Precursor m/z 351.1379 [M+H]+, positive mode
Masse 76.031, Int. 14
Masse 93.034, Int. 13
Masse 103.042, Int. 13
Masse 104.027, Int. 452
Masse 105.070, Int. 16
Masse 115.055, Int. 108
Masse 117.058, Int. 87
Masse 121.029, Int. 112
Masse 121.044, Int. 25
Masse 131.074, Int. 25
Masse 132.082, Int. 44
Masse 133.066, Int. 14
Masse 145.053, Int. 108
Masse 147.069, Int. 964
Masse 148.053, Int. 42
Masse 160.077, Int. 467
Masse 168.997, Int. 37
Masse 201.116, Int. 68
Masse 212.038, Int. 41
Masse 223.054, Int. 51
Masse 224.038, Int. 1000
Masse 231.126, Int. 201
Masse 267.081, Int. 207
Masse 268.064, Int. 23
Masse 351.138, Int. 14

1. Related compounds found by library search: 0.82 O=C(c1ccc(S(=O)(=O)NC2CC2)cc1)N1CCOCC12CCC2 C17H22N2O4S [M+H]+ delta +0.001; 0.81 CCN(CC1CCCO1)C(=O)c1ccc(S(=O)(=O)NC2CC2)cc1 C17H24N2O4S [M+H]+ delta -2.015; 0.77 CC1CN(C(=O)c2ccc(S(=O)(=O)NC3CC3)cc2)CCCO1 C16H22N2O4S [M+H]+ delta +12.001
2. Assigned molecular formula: C17H22N2O4S
3. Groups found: amide; sulfonamide; benzene ring; morpholine
4. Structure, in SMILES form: O=C(c1ccc(S(=O)(=O)NC2CC2)cc1)N1CCOCC1C1CC1
5. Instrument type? Bruker timsTOF Pro 2
6. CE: 40 eV
7. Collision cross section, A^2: 186.8
